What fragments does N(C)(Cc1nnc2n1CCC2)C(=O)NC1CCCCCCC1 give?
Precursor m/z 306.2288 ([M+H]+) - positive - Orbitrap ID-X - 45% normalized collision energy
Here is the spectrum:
44.050 8 C2H6N+
110.071 100 C5H8N3+
153.114 18 C7H13N4+
306.230 3 C16H28N5O+
